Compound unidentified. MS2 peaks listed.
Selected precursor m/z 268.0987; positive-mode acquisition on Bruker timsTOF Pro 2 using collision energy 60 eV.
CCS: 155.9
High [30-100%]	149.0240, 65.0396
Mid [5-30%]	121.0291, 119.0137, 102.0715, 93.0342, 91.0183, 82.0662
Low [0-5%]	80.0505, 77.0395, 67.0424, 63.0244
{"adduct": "[M+H]+", "formula": "C13H14FNO4", "groups": "amide, alcohol, benzene ring, pyrrolidine", "smiles": "O=C(c1cccc2c1OCO2)N1CC(F)CC1CO"}
